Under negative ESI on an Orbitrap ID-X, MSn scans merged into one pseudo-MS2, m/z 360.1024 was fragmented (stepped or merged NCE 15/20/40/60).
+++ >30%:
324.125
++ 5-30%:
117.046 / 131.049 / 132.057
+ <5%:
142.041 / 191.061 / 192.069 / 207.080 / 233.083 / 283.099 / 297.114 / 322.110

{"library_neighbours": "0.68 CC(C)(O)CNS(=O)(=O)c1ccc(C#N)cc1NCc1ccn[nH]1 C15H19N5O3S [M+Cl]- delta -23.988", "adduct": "[M+Cl]-", "candidate_formulas": "C20H15N5 (+0.8 ppm), C10H24N5O3PS (-2.3 ppm), C19H19NO4 (+4.9 ppm); 21 CHNOPSFCl formulas within 5 ppm", "formula": "C20H15N5", "smiles": "c1cc(Nc2nc3ccccc3[nH]2)cc(-c2nc3ccccc3[nH]2)c1"}
